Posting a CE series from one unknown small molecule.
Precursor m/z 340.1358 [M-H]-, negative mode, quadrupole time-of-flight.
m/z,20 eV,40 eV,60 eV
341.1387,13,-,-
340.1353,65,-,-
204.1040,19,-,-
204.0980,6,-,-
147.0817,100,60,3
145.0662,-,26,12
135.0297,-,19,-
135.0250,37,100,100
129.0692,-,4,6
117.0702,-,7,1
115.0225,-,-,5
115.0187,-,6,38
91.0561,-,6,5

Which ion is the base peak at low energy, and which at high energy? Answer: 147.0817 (C10H11O-) and 135.0250 (C8H4FO-), respectively.
fragments: 147.0817 C10H11O-, 145.0662 C10H9O-, 135.0250 C8H4FO-, 115.0187 C8H3O-
formula: C20H20FNO3
smiles: Cc1ccc(CC(CO)CNC(=O)c2cc3cc(F)ccc3o2)cc1
